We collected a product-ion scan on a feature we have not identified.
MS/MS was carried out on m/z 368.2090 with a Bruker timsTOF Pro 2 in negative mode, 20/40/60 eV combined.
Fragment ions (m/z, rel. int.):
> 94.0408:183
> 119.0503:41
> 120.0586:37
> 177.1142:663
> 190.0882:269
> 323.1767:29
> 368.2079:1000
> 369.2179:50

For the [M-H]- case the neutral comes to 368.2090 + 1.0073 = 369.2163 Da.
formula_candidates=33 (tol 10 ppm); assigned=C20H27N5O2; error=-0.5 ppm; rdbe=10
Fragment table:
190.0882 C11H12NO2-, loss of C9H14N4
177.1142 C9H13N4-, loss of C11H13NO2
120.0586 C6H6N3-, loss of C14H20N2O2
119.0503 C8H7O-, loss of C12H19N5O
94.0408 C4H4N3-, loss of C16H22N2O2
Which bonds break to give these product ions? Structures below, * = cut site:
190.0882 *C(=O)NC(C)CCc1ccc(O)cc1
177.1142 *N1CCC(Nc2cccnn2)CC1
119.0503 *CCc1ccc(O)cc1
94.0408 *Nc1cccnn1
Record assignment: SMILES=Oc1ccc(CCC(C)NC(=O)N2CCC(Nc3cccnn3)CC2)cc1; formula=C20H27N5O2
